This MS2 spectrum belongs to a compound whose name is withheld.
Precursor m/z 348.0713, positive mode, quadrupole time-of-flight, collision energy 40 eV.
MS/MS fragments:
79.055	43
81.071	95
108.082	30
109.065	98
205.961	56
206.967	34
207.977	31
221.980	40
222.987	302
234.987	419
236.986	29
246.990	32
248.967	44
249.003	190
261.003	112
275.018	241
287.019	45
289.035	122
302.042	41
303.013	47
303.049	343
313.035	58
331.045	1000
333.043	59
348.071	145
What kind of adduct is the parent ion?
[M+H]+
What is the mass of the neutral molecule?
347.0633
Which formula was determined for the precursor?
C16H19BrN3O+
Exercise: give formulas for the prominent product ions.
331.045 C16H16BrN2O+, 303.049 C15H16BrN2+, 289.035 C14H14BrN2+, 275.018 C13H12BrN2+, 261.003 C12H10BrN2+, 249.003 C11H10BrN2+, 234.987 C10H8BrN2+, 222.987 C9H8BrN2+
What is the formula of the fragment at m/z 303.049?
C15H16BrN2+
So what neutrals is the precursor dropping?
H3N (ammonia) to 331.045; CH3NO (formamide (or NH3 + CO)) to 303.049
Provide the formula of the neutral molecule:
C16H18BrN3O
What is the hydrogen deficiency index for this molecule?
9
Functional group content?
amide, aniline nitrogen, benzene ring, pyridine, piperidine, aryl bromide
Chemical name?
2-[1-(8-bromoquinolin-2-yl)piperidin-3-yl]acetamide
SMILES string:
NC(=O)CC1CCCN(c2ccc3cccc(Br)c3n2)C1
